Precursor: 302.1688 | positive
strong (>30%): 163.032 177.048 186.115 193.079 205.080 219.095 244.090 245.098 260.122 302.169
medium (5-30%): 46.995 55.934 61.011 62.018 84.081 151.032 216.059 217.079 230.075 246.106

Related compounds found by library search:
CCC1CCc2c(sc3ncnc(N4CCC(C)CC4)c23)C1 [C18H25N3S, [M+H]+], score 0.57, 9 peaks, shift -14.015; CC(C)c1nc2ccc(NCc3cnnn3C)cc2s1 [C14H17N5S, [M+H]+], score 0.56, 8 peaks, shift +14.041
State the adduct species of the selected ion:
[M+H]+
Candidate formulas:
C17H23N3S (+0.8 ppm), C12H26F2NO3P (-1.0 ppm), C9H19N9O3 (+1.5 ppm), C13H26ClF2NO2 (-1.6 ppm); 11 CHNOPSFCl formulas within 5 ppm
Molecular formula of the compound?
C17H23N3S
Determine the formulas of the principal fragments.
244.090 C13H14N3S+; 205.080 C11H13N2S+; 177.048 C9H9N2S+
Motif-indicating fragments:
84.081 = tetrahydropyridinium (piperidine type)
Does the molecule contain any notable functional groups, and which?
piperidine; thiophene; pyrimidine
Structure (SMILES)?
c1(N2CCCCC2)nc(C)nc2sc3c(c12)CCC(C)C3
MS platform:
Orbitrap ID-X
Collision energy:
75% (normalized)
